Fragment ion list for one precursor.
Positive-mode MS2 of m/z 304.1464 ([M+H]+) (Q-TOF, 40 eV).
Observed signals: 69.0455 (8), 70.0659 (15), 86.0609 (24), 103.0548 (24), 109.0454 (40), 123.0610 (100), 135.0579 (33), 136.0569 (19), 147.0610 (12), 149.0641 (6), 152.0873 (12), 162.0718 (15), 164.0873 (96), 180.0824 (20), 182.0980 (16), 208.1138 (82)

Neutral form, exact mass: 303.1383. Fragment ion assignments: 208.1138 C12H15FNO+, 164.0873 C10H11FN+, 123.0610 C8H8F+. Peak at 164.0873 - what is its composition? C10H11FN+. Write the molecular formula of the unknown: C16H18FN3O2. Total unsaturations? 9. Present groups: amide; benzene ring; morpholine; imidazole; aryl fluoride. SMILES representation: CC(C(=O)N1CCOC(c2ccc(F)cc2)C1)n1ccnc1.
